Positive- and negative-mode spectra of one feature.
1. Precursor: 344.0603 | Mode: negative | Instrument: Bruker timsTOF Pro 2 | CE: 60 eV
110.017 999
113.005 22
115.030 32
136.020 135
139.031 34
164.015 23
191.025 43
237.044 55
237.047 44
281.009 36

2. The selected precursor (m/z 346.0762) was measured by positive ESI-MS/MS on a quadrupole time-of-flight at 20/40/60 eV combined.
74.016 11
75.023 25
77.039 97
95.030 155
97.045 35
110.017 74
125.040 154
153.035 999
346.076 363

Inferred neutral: 345.0676 from 344.0603 as [M-H]-, 345.0689 from 346.0762 as [M+H]+
Q: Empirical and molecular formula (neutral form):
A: C17H13ClFN3O2
Q: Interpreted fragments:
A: from the [M-H]- precursor, 136.020 C7H3FNO-
Q: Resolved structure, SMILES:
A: COc1ccc(C(=O)Nc2cnn(-c3ccccc3Cl)c2)cc1F
